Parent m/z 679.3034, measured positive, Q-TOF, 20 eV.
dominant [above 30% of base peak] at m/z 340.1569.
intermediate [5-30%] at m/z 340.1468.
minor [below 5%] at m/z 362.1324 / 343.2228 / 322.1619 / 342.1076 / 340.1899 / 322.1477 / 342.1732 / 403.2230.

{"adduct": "[2M+H]+", "formula": "C17H22FNO5"}
